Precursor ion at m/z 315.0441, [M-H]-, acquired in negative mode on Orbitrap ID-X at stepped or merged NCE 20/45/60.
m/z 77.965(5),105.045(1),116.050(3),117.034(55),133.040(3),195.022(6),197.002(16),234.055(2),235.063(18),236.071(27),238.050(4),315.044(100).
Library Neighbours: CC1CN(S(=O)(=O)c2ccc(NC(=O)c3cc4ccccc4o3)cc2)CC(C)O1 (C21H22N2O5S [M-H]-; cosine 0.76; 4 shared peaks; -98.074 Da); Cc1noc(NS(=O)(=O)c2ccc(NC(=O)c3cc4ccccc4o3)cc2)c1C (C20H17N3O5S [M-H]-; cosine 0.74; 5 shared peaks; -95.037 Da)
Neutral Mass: 316.0518
Candidate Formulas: C15H12N2O4S (-1.3 ppm), C7H14ClFN6O3S (-2.2 ppm), C15H9F5O2 (-2.8 ppm), C9H14ClF5O4 (+4.1 ppm); 43 CHNOPSFCl formulas within 5 ppm
Formula: C15H12N2O4S
Fragments: 236.071 C15H10NO2-, 235.063 C15H9NO2-, 117.034 C8H5O-, 77.965 NO2S-
Groups: aniline nitrogen, sulfonamide, benzene ring
Smiles: c12ccccc1oc(=O)cc2Nc1ccc(S(N)(=O)=O)cc1
